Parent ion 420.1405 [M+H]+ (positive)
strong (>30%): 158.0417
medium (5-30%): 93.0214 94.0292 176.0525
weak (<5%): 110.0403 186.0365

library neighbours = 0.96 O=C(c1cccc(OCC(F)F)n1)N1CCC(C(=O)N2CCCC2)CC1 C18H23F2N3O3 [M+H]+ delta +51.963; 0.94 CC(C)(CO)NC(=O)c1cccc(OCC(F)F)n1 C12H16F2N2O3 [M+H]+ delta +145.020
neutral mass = 419.1326
formula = C17H23F2N3O5S
fragments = 186.0365 C8H6F2NO2+; 158.0417 C7H6F2NO+; 110.0403 C6H5FN+; 94.0292 C5H4NO+; 93.0214 C5H3NO+
groups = amide, sulfonamide, pyridine, piperidine, morpholine
smiles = O=C(c1cccc(OCC(F)F)n1)N1CCCC(S(=O)(=O)N2CCOCC2)C1
name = 4-({1-[6-(2,2-difluoroethoxy)pyridine-2-carbonyl]piperidin-3-yl}sulfonyl)morpholine
instrument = Bruker timsTOF Pro 2
collision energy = 60 eV
ccs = 187.1
